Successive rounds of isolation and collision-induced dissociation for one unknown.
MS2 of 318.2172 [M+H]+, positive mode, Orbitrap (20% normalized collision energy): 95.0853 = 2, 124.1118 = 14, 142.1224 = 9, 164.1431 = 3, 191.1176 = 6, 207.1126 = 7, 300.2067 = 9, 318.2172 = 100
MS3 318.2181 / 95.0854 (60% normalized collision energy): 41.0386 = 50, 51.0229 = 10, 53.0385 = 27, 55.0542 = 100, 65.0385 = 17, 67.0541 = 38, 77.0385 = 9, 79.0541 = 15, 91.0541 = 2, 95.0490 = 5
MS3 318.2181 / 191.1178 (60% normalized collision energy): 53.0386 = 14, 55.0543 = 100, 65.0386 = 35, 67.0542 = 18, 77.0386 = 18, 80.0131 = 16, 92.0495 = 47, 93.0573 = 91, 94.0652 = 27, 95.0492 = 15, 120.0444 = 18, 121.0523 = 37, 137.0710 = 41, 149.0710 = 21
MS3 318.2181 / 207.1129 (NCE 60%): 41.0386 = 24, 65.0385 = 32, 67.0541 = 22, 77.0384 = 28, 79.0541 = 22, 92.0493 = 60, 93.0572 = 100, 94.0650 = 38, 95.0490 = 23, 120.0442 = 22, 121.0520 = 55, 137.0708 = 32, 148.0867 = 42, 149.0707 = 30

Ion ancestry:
C18H28N3O2+, minus C11H17N3O2 gives C7H11+
C18H28N3O2+, minus C7H13NO gives C11H15N2O+
Question: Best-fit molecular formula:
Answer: C18H27N3O2
Question: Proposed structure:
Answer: O=c1ccc(C2CC2)nn1CC1CN(CC2(O)CCCCC2)C1
Question: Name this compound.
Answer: 6-cyclopropyl-2-({1-[(1-hydroxycyclohexyl)methyl]azetidin-3-yl}methyl)-2,3-dihydropyridazin-3-one
